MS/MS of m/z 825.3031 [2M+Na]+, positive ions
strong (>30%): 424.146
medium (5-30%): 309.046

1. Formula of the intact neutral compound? C18H22F3N3O4
2. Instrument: Bruker timsTOF Pro 2
3. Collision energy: 40 eV
4. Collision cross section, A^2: 267.6
